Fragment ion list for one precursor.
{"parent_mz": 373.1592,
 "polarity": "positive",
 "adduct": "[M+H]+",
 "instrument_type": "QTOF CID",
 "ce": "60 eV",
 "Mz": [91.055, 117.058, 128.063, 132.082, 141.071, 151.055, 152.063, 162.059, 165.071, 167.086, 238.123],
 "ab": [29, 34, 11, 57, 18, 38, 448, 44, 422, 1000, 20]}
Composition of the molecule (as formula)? C20H24N2O3S
Inferred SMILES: O=C(NCCN1CCS(=O)(=O)CC1)C(c1ccccc1)c1ccccc1
